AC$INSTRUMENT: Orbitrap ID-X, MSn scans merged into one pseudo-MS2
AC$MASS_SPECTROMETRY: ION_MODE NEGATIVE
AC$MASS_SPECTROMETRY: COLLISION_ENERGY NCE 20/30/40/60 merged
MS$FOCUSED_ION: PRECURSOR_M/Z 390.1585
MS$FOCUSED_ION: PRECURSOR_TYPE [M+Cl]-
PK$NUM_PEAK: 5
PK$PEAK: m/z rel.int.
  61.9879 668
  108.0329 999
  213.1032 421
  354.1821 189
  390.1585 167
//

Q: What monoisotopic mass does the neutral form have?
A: 355.1896
Q: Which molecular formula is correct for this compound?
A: C20H25N3O3
Q: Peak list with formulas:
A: 354.1821 C20H24N3O3-; 213.1032 C13H13N2O-
Q: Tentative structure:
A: Cc1cccc(Oc2ccc(NC(=O)NC3(C)CCOCC3)cn2)c1C
